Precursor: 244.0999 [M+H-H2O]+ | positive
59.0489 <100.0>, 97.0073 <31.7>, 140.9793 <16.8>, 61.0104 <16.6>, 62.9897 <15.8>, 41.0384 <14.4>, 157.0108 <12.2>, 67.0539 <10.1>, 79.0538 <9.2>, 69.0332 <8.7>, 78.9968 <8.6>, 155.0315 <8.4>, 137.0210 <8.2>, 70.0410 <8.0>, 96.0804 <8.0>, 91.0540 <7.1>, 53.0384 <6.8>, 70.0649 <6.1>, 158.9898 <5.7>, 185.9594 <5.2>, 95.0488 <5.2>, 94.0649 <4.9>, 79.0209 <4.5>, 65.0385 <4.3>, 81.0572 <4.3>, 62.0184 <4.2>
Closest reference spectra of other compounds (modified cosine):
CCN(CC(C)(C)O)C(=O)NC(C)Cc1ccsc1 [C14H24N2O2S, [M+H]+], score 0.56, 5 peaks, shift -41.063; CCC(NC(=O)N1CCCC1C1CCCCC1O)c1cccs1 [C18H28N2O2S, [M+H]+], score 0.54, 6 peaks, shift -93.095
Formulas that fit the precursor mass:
C11H19NO4S (-1.1 ppm), C9H13F2N5O2 (-2.1 ppm), C12H20FNS2 (+4.1 ppm); 8 CHNOPSFCl formulas within 5 ppm
What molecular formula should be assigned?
C11H19NO4S
Give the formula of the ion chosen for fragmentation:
C11H18NO3S+
Annotate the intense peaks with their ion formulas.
67.0539 C5H7+, 62.9897 CH3OS+, 61.0104 C2H5S+, 59.0489 C3H7O+, 41.0384 C3H5+
Instrument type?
Orbitrap ID-X
Which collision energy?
NCE 60
